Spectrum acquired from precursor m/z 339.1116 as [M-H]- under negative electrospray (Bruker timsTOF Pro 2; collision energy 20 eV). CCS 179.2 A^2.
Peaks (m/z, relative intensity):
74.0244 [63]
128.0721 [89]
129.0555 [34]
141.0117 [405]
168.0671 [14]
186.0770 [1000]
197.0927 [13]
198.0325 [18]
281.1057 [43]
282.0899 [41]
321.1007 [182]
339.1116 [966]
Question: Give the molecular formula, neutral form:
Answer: C16H21ClN2O4
Question: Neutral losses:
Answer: H2O (water) to 321.1007
Question: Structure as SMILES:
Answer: C1COCCC1(CNC(=O)COc1ccc(Cl)cc1C)C(N)=O
